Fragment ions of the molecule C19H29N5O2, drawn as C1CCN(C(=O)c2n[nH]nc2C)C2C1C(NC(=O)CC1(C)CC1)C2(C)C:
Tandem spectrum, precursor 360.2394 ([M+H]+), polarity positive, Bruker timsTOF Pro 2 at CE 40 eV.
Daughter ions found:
247.1549	28
179.1188	42
138.1281	100
137.1193	46
136.1128	61
110.0350	96
93.0700	33
84.0444	87
Ion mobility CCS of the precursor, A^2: 187.4
